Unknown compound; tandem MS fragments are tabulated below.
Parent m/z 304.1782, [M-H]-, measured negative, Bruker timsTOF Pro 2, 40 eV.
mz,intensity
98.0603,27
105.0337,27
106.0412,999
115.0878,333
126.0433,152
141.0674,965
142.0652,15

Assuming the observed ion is [M-H]-, M is 304.1782 + 1.0073 = 305.1855 Da.
For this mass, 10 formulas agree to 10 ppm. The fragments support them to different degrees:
C15H23N5O2 +1.0 ppm, 100%
C12H24FN5O3 -2.8 ppm, 59%
C10H24ClN9 +3.8 ppm, 59%
C13H28N3O3P -4.4 ppm, 59%
Fragments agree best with C15H23N5O2, which has 7 rings plus double bonds and a +1.0 ppm error.
Assigned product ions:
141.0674 C6H9N2O2-, loss of C9H13N3
115.0878 C5H11N2O-, loss of C10H11N3O
106.0412 C5H4N3-, loss of C10H18N2O2
The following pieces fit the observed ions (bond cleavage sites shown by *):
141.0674 *C(=O)NC(C)C(=O)NCC
115.0878 *NC(C)C(=O)NCC
106.0412 *Nc1cc(C#N)cn1*
Verdict: CCNC(=O)C(C)NC(=O)Nc1cc(C#N)cn1C(C)(C)C (formula C15H23N5O2).
